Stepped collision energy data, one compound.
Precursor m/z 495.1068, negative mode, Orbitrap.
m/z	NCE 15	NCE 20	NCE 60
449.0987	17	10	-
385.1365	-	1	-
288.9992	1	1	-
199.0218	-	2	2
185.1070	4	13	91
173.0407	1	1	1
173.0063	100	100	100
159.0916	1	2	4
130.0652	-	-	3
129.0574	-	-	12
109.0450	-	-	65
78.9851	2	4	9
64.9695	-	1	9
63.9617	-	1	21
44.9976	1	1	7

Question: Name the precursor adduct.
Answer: [M+HCOO]-
Question: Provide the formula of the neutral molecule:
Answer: C21H23FN2O4S2
Question: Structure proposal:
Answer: Cc1cc(S(=O)(=O)C2CS(=O)(=O)CC2NCCc2c[nH]c3ccccc23)ccc1F
